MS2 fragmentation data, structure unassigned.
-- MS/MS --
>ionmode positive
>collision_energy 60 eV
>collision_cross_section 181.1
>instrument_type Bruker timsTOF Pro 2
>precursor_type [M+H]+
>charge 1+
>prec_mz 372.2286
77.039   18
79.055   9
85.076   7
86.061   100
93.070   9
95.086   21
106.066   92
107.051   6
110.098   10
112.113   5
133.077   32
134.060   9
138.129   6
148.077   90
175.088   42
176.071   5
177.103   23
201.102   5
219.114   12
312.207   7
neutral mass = 371.2209
precursor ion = C21H30N3O3+
fragments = 148.077 C9H10NO+, 106.066 C7H8N+, 86.061 C4H8NO+
diagnostic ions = 77.039 = phenyl
formula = C21H29N3O3
rdbe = 9
groups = amide; benzene ring; piperazine
smiles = CC(=O)Nc1cccc(CC(=O)N2CCN(C(C)=O)C3(CCCCC3)C2)c1
